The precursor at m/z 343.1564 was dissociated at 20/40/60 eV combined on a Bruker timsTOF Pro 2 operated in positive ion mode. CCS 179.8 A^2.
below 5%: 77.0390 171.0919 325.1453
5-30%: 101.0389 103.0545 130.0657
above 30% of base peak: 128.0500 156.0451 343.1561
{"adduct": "[M+H]+", "formula": "C21H18N4O", "smiles": "Cc1nccn1-c1ccccc1CNC(=O)c1cccc2cccnc12"}
